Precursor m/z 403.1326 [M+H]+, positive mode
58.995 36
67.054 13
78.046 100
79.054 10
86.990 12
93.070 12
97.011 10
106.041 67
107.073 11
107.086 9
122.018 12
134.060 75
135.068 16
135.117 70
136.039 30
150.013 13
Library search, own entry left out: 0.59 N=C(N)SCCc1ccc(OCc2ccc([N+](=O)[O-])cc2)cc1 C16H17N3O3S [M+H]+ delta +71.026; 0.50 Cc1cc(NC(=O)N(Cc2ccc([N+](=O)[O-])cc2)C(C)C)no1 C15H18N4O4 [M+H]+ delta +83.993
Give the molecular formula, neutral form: C20H22N2O5S
Precursor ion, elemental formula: C20H23N2O5S+
What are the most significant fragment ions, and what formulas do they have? 134.060 C8H8NO+; 106.041 C7H6O+; 78.046 C6H6+
Mass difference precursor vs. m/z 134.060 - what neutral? C12H15NO4S
Identify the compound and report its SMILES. CCOC(=O)C1CSC(Cc2ccc(OCc3ccc([N+](=O)[O-])cc3)cc2)N1
Instrument: Orbitrap ID-X
Which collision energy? NCE 60%
